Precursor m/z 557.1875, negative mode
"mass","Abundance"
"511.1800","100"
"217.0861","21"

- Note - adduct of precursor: [M+HCOO]-
- Which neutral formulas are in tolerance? C24H32O12 (-0.2 ppm), C22H35Cl2F5O3 (+1.9 ppm), C21H29F5N4O3S (+2.4 ppm), C21H38ClN2O6PS (+3.2 ppm), C20H31ClF6N2O4 (+3.2 ppm); 205 CHNOPSFCl formulas within 5 ppm
- Anyone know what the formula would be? C24H32O12
- Formula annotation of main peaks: 511.1800 C24H31O12-; 217.0861 C13H13O3-
- Identify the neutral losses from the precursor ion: CH2O2 (formic acid from the adduct) to 511.1800
- What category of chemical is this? Organooxygen compounds / Carbohydrates and carbohydrate conjugates
- Present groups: ketone; alcohol; glycoside; benzene ring
- Write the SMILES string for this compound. C=C(COC1OC(COC2OCC(O)(CO)C2O)C(O)C(O)C1O)C1Cc2cc(C(C)=O)ccc2O1
- MS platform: Orbitrap ID-X
- Which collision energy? NCE 15
